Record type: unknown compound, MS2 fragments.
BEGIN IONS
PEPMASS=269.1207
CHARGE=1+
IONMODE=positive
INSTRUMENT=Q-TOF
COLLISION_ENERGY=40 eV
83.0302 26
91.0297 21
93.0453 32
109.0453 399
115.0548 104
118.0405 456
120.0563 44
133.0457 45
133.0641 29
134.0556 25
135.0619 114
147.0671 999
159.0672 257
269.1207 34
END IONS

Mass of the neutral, [M+H]+ basis: 269.1207 - 1.0073 = 268.1134 Da
20 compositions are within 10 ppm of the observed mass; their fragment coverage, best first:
C12H14F2N4O -0.5 ppm, 99%
C15H13FN4 +3.7 ppm, 99%
C12H17FN4S -8.8 ppm, 99%
C14H18ClFN2 -3.1 ppm, 29%
Result: C15H13FN4 (+3.7 ppm, RDBE 11). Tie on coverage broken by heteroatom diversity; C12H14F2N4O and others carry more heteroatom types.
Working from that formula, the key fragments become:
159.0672 C8H7N4+, loss of C7H7F
147.0671 C7H7N4+, loss of C8H7F
135.0619 C9H8F+, loss of C6H6N4
133.0457 C9H6F+, loss of C6H8N4
118.0405 C6H4N3+, loss of C9H10FN
115.0548 C9H7+, loss of C6H7FN4
109.0453 C7H6F+, loss of C8H8N4; fluorobenzyl
Everything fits Fc1ccccc1C1CN(c2ncnc3[nH]ccc23)C1, a C15H13FN4 molecule.
